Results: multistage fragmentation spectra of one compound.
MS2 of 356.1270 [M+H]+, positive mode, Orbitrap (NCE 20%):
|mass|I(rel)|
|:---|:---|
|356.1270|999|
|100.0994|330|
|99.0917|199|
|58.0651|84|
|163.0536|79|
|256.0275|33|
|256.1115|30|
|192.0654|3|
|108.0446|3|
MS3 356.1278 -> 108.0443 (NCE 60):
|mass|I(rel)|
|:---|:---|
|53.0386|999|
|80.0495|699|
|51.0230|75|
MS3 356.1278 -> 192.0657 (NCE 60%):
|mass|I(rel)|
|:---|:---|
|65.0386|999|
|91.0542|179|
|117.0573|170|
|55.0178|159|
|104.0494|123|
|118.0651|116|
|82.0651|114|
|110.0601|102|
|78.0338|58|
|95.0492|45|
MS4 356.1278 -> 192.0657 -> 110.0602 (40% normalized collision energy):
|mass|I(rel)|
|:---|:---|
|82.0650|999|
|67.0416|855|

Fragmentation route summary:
C15H22N3O5S+ -(C5H12N2O2S)-> C10H10NO3+
formula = C15H21N3O5S
smiles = CN1CCN(S(=O)(=O)c2ccc(NC(=O)CCC(=O)O)cc2)CC1
name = 4-{4-[(4-methyl-1-piperazinyl)sulfonyl]anilino}-4-oxobutanoic acid
